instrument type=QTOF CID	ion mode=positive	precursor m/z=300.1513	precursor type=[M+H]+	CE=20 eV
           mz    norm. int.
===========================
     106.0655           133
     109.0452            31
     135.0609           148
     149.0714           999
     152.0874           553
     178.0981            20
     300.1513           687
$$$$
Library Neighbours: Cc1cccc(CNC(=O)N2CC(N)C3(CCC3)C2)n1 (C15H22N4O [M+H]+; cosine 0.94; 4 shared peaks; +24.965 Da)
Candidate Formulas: C17H18FN3O (+2.1 ppm), C10H26N3O3PS (+2.6 ppm), C12H21N5O2S (+8.1 ppm); 25 CHNOPSFCl formulas within 10 ppm
Formula: C17H18FN3O
Diagnostic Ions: 109.0452 = fluorobenzyl
Smiles: c1ccncc1CCNC(=O)NC1CC1c1cccc(F)c1
